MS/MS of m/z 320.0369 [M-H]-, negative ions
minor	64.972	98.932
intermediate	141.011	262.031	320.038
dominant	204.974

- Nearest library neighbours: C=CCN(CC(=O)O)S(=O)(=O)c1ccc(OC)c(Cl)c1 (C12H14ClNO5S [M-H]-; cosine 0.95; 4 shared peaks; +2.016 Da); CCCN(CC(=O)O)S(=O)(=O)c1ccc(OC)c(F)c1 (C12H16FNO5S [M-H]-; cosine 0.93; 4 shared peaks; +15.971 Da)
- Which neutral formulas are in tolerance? C10H10ClF2N5O3 (+0.5 ppm), C12H16ClNO5S (+1.3 ppm), C13H9ClFN5O2 (+4.0 ppm), C16H16ClNS2 (+9.1 ppm), C15H12FNO4S (-9.1 ppm); 83 CHNOPSFCl formulas within 10 ppm
- Formula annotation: C12H16ClNO5S
- Annotated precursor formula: C12H15ClNO5S-
- Top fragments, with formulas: 262.031 C10H13ClNO3S-, 204.974 C7H6ClO3S-, 141.011 C7H6ClO-
- Precursor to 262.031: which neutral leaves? C2H2O2
- List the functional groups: carboxylic acid, methoxy, sulfonamide, benzene ring, aryl chloride
- Putative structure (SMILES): CCCN(CC(=O)O)S(=O)(=O)c1cc(OC)ccc1Cl
- Instrument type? Bruker timsTOF Pro 2
- Which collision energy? stepped 20/40/60 eV
- Collision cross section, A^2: 166.6
